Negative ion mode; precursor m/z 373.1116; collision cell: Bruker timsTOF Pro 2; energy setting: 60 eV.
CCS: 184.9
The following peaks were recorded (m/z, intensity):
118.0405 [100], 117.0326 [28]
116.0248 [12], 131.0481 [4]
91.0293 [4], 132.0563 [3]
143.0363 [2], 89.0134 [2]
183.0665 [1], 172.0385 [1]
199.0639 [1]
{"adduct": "[M-H]-", "formula": "C18H16F2N4O3", "name": "2-[4-(difluoromethoxy)phenyl]-4-{3H-imidazo[4,5-b]pyridine-5-carbonyl}morpholine", "smiles": "c1cc(OC(F)F)ccc1C1CN(C(=O)c2ccc3nc[nH]c3n2)CCO1"}
